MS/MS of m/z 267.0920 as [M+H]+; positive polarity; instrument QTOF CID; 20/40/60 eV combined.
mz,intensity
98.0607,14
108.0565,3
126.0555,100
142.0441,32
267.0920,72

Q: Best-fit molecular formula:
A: C11H14N4O2S
Q: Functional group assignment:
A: imide, thioether, pyrimidine
Q: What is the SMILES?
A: Cc1cc(N)nc(SCCN2C(=O)CCC2=O)n1
